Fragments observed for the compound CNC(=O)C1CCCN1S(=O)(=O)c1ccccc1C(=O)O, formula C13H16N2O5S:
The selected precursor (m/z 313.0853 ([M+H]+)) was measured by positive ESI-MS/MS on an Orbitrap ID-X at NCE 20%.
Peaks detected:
53.0386 <3>  70.0651 <100>  81.0335 <30>  112.0757 <9>  129.1023 <3>
184.0066 <5>  184.9906 <9>  196.0066 <4>  198.0223 <16>  238.0536 <2>
254.0486 <4>  264.0330 <3>  295.0754 <23>
